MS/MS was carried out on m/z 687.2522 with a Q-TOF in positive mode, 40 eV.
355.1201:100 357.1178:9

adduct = [2M+Na]+
neutral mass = 332.1307
formula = C16H20N4O2S
fragments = 355.1201 C16H20N4NaO2S+
